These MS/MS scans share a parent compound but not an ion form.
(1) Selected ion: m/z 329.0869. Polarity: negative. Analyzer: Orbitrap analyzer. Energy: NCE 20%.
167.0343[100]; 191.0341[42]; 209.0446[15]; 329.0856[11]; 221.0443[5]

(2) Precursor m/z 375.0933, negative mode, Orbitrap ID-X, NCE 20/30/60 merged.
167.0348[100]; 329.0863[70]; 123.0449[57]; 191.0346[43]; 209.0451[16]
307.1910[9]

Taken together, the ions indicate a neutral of 330.0942 from 329.0869 as [M-H]-; 330.0951 from 375.0933 as [M+HCOO]-.
Molecular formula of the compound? C14H18O9. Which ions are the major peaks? from the [M+HCOO]- precursor, 329.0863 C14H17O9-; 209.0451 C10H9O5-; 191.0346 C10H7O4-; 167.0348 C8H7O4-; 123.0449 C7H7O2-. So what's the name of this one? Phloracetophenone 4'-O-glucoside. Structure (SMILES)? CC(=O)c1c(O)cc(OC2OC(CO)C(O)C(O)C2O)cc1O. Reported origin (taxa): Rhododendron ferrugineum, Bursera simaruba.
